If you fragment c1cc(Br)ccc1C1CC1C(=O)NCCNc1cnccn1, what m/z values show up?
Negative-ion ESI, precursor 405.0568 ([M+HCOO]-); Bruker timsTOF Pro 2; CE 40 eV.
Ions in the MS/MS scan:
78.919|19 [Br-];
94.041|100 [C4H4N3-];
135.067|4 [C6H7N4-];
137.083|26 [C6H9N4-];
163.062|3 [C7H7N4O-];
220.964|3;
237.987|29 [C10H9BrNO-];
264.004|3 [C12H11BrNO-];
359.051|52 [C16H16BrN4O-]
Ion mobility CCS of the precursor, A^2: 192.9
